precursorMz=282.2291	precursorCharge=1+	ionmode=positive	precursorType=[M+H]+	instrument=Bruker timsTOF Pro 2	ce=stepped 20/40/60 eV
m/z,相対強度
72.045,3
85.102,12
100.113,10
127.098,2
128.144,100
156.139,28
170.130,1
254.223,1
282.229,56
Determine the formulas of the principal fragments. 156.139 C9H18NO+; 128.144 C8H18N+; 85.102 C6H13+. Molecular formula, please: C14H27N5O. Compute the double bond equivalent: 4. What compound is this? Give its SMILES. CC(C(=O)NC(C)C(C)(C)C)n1nnnc1C(C)(C)C.
